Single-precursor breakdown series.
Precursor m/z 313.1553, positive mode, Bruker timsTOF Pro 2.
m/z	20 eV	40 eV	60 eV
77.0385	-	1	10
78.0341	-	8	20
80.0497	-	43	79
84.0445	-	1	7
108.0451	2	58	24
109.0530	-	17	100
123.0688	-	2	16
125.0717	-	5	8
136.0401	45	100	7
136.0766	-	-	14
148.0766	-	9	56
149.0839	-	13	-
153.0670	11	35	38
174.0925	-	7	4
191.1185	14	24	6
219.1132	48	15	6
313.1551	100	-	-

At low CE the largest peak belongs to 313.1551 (C18H21N2O3+); by high CE, 109.0530 (C6H7NO+) is largest.
Adduct: [M+H]+
Fragments: 219.1132 C12H15N2O2+; 191.1185 C11H15N2O+; 153.0670 C7H9N2O2+; 149.0839 C9H11NO+; 148.0766 C9H10NO+; 136.0766 C8H10NO+; 136.0401 C7H6NO2+; 109.0530 C6H7NO+
Formula: C18H20N2O3
Smiles: C1(NC(=O)c2ccn(C)c(=O)c2)CCCC1Oc1ccccc1
